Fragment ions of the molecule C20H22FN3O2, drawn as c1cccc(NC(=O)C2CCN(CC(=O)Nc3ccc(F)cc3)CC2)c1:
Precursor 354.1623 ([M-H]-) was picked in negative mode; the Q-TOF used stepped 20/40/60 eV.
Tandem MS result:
- dominant: 354.1630; 167.0628; 110.0416; 92.0516
- intermediate: 261.1051; 174.0934
- minor: 243.1143; 186.0927
